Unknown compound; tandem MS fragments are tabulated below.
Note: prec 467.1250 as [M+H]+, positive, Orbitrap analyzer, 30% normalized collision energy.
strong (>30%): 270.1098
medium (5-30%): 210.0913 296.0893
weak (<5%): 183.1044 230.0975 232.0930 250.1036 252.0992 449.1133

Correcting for [M+H]+, the parent compound comes out at 467.1250 - 1.0073 = 466.1177 Da.
Mass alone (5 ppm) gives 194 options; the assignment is C22H21F3N2O4S, error +0.7 ppm, RDBE 12.
Assigned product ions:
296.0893 C15H13F3NO2+, loss of C7H9NO2S
270.1098 C14H15F3NO+, loss of C8H7NO3S
252.0992 C14H13F3N+, loss of C8H9NO4S
230.0975 C14H13FNO+, loss of C8H9F2NO3S
210.0913 C14H12NO+, loss of C8H10F3NO3S
Fragments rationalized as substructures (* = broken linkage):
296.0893 *C(=O)c1cn(CCO)c(-c2ccccc2C(F)(F)F)c1C
270.1098 *c1cn(CCO)c(-c2ccccc2C(F)(F)F)c1C
252.0992 *CCn1cc(*)c(C)c1-c1ccccc1C(F)(F)F
Everything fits Esaxerenone, C22H21F3N2O4S, SMILES Cc1c(C(=O)Nc2ccc(S(C)(=O)=O)cc2)cn(CCO)c1-c1ccccc1C(F)(F)F.
